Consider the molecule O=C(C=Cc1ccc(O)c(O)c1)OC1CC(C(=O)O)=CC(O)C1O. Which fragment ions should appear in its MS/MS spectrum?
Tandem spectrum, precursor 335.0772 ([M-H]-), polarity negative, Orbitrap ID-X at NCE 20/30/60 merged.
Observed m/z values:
x = [179.0341, 135.0444, 335.0764, 161.0236, 93.0340, 133.0288, 134.0366, 137.0237]
y = [1.00, 0.95, 0.47, 0.18, 0.13, 0.10, 0.06, 0.05]
